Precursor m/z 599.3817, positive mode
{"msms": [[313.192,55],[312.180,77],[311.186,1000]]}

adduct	[2M+Na]+
formula	C16H24N4O
instrument	Bruker timsTOF Pro 2
collision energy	20 eV
ccs	266.1
